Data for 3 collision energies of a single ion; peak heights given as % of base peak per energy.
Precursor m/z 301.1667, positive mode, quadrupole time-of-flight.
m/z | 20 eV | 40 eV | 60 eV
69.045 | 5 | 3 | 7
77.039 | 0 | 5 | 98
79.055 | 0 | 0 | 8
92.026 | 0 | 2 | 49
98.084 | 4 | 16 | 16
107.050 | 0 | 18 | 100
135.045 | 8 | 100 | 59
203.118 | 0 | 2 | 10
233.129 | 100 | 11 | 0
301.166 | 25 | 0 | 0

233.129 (C13H17N2O2+) is most intense at low collision energy but is overtaken by 107.050 (C7H7O+) at high collision energy.
PRECURSOR_TYPE: [M+H]+. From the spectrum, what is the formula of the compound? C16H20N4O2. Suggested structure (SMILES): COc1cccc(C(=O)N2CCN(C)C(c3ncc[nH]3)C2)c1.
